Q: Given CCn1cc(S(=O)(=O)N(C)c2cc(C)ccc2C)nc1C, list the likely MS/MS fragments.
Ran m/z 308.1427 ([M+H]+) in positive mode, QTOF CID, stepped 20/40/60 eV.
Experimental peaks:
m/z (Th),Abund,Ion
135.105,100.0,C9H13N+
120.081,62.9,C8H10N+
134.097,14.3,C9H12N+
308.143,10.6,C15H22N3O2S+
118.077,2.9,C9H10+
91.055,2.7,C7H7+
Ion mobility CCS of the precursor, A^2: 172.6
